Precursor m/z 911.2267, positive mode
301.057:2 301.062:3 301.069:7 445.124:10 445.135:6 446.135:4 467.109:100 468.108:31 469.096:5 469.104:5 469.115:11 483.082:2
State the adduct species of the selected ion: [2M+Na]+. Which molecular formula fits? C22H24N2O4S2. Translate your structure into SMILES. O=C(Cc1ccc(S(=O)(=O)N2CCCC2)s1)NCCOc1ccc2ccccc2c1. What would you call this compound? N-[2-(naphthalen-2-yloxy)ethyl]-2-[5-(pyrrolidine-1-sulfonyl)thiophen-2-yl]acetamide. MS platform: Bruker timsTOF Pro 2. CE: 40 eV. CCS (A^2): 283.1.
